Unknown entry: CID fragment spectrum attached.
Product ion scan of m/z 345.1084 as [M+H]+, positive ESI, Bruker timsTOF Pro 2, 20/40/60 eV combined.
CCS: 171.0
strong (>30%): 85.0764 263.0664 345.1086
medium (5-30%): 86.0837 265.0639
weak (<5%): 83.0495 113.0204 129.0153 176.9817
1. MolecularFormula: C15H18F2N2O3S
2. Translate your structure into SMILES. C=CCCC(=O)N1CCN(S(=O)(=O)c2ccc(F)cc2F)CC1
